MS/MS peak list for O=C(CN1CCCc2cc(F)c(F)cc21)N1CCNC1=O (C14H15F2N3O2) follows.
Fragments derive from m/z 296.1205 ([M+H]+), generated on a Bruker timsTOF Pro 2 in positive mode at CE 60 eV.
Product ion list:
moderate, 5-30%: 99.0557 [C4H7N2O+], 113.0201 [C6H3F2+], 115.0543 [C9H7+], 134.0397 [C8H5FN+], 140.0320 [C7H4F2N+], 142.0470 [C7H6F2N+], 148.0562 [C9H7FN+], 162.0713 [C10H9FN+], 180.0624 [C10H8F2N+]. major, >30%: 127.0357 [C7H5F2+], 153.0387 [C8H5F2N+], 154.0464 [C8H6F2N+], 166.0466 [C9H6F2N+], 167.0541 [C9H7F2N+], 168.0619 [C9H8F2N+], 182.0779 [C10H10F2N+].
